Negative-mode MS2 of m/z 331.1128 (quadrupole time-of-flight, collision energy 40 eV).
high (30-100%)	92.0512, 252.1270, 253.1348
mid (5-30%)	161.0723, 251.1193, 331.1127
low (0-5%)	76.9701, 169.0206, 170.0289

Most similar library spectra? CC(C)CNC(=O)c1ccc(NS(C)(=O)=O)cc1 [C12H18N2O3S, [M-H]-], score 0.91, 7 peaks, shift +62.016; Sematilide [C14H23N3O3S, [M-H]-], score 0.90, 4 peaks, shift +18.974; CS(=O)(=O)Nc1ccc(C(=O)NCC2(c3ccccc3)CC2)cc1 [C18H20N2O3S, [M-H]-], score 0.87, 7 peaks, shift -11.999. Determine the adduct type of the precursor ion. [M-H]-. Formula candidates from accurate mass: C17H20N2O3S (+1.8 ppm), C15H17FN6S (-5.6 ppm), C10H25N2O6PS (+9.0 ppm); 74 CHNOPSFCl formulas within 10 ppm. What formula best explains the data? C17H20N2O3S. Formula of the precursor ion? C17H19N2O3S-. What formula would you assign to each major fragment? 253.1348 C16H17N2O-, 252.1270 C16H16N2O-, 251.1193 C16H15N2O-, 161.0723 C9H9N2O-, 92.0512 C6H6N-. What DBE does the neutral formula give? 9. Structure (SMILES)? CS(=O)(=O)Nc1ccc(C(=O)NCCCc2ccccc2)cc1. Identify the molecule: 4-methanesulfonamido-N-(3-phenylpropyl)benzamide.
